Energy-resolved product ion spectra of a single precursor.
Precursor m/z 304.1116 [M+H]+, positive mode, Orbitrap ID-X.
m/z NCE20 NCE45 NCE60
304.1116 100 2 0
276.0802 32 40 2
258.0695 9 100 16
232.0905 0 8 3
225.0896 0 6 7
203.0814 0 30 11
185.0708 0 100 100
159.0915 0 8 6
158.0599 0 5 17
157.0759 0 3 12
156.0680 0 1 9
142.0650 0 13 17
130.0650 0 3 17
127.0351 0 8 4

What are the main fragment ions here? 276.0802 C13H14N3O2S+; 258.0695 C13H12N3OS+
From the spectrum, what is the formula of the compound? C15H17N3O2S
Connectivity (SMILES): CCOC(=O)c1cnc(SC)nc1Nc1ccccc1C
